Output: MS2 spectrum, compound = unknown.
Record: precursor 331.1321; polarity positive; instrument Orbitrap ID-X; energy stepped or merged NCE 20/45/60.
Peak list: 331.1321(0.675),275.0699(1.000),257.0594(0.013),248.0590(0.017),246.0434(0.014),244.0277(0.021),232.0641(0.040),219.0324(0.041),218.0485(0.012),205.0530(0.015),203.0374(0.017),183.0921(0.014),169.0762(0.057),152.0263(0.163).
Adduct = [M+H]+
Neutral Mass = 330.1247
Neutral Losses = C4H8 (butene) to 275.0699
Formula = C17H19ClN4O
Smiles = CCCCOc1nnc(C)c2c(C)n(-c3ccccc3Cl)nc12
